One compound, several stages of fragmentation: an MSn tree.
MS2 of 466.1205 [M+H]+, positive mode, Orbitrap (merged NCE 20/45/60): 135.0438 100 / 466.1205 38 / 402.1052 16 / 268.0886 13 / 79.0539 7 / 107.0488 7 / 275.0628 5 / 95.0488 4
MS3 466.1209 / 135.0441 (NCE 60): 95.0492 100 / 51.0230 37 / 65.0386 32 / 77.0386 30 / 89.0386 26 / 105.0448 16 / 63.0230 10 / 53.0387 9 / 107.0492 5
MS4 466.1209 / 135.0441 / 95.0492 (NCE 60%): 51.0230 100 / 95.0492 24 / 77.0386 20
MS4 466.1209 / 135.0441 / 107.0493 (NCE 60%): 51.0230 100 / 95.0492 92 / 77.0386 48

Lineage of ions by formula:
C29H21ClNO3+, minus C21H14ClNO gives C8H7O2+, minus C2O gives C6H7O+
C29H21ClNO3+, minus C21H14ClNO gives C8H7O2+, minus CO gives C7H7O+
FORMULA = C29H20ClNO3
SMILES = O=C(O)c1cccc(CN2C(=O)C(=C(c3ccccc3)c3ccc(Cl)cc3)c3ccccc32)c1
